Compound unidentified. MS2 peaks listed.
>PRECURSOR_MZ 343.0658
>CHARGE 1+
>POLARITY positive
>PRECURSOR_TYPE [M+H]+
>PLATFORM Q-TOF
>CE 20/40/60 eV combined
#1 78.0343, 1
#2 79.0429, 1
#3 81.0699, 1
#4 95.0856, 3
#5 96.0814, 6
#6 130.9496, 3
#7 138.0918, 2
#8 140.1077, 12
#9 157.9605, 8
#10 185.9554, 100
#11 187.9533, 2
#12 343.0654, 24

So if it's [M+H]+, the molecule itself is 343.0658 - 1.0073 = 342.0585 Da.
Elemental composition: C14H19BrN2O3, +1.8 ppm, RDBE 6.
With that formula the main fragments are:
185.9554 C6H5BrNO+, loss of C8H15NO2
157.9605 C5H5BrN+, loss of C9H15NO3
140.1077 C8H14NO+, loss of C6H6BrNO2
96.0814 C6H10N+, loss of C8H10BrNO3
Conclusion: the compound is Cn1cc(Br)cc1C(=O)N1CCCC(CCC(=O)O)C1, formula C14H19BrN2O3.
